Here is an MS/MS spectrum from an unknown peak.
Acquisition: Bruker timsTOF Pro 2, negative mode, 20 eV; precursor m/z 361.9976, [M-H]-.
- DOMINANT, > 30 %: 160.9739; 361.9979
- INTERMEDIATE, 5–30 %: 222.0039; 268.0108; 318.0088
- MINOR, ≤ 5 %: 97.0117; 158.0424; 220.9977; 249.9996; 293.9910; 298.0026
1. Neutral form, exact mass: 363.0047
2. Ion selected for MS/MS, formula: C13H10F2NO5S2-
3. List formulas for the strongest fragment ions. 318.0088 C12H10F2NO3S2-; 268.0108 C11H10NO3S2-; 160.9739 C5H5O2S2-
4. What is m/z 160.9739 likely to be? C5H5O2S2-
5. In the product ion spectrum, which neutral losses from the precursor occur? CO2 (carbon dioxide) to 318.0088
6. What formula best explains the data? C13H11F2NO5S2
7. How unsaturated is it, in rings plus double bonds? 8
8. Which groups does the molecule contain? carboxylic acid; aniline nitrogen; sulfonamide; benzene ring; thiophene
9. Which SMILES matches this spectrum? Cc1ccc(S(=O)(=O)Nc2ccc(OC(F)F)c(C(=O)O)c2)s1
